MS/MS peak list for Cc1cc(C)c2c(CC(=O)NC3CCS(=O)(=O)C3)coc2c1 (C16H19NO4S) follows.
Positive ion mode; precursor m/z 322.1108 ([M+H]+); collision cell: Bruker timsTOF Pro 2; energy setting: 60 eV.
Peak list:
peak_mz: [159.0813,116.0620,91.0547,115.0551,129.0700,128.0623,103.0548,144.0580]
int: [1000,488,444,245,104,68,51,43]
assignment: ["C11H11O+","C9H8+",null,"C9H7+","C10H9+","C10H8+","C8H7+","C10H8O+"]
